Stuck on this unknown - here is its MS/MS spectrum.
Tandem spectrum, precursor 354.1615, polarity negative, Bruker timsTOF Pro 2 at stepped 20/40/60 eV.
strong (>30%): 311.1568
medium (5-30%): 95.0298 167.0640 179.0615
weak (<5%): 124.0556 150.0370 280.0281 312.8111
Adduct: [M-H]-
Neutral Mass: 355.1696
Neutral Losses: CHNO (isocyanic acid) to 311.1568
Formula: C20H22FN3O2
Rdbe: 11
Smiles: Cc1ccccc1C1(CNC(=O)NC(C(N)=O)c2ccc(F)cc2)CC1
